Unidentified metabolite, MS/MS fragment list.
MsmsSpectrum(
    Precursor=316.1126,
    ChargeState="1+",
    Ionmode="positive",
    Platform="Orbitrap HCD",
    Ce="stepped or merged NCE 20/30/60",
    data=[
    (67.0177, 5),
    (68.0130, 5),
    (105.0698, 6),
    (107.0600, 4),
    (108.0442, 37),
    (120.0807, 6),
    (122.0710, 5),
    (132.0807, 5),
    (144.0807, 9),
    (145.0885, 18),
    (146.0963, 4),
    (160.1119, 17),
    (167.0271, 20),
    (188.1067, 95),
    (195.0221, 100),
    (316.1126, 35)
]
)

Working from [M+H]+: M = 316.1126 - 1.0073 = 315.1053 Da.
Formula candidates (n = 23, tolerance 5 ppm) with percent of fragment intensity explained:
C13H18FN3O3S +0.1 ppm, 100%
C11H12F3N7O -0.7 ppm, 94%
C16H17N3O2S +3.7 ppm, 100%
C15H19ClFNO3 +5.0 ppm, 97%
Candidate C16H17N3O2S preferred (+3.7 ppm, RDBE 10); candidates such as C13H18FN3O3S achieve the same coverage only with more heteroatom kinds.
Annotated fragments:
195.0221 C8H7N2O2S+, loss of C8H11N
188.1067 C12H14NO+, loss of C4H4N2OS
167.0271 C7H7N2OS+, loss of C9H11NO
160.1119 C11H14N+, loss of C5H4N2O2S
145.0885 C10H11N+, loss of C6H7N2O2S
144.0807 C10H10N+, loss of C6H8N2O2S
120.0807 C8H10N+, loss of C8H8N2O2S
Fragment-to-structure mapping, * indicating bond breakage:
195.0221 *C(=O)CC1CSc2nccc(=O)n21
188.1067 *CC(*)CC(=O)Nc1c(C)cccc1C
167.0271 *CC1CSc2nccc(=O)n21
120.0807 *Nc1c(C)cccc1C
Record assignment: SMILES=Cc1cccc(C)c1NC(=O)CC1CSc2nccc(=O)n21; formula=C16H17N3O2S
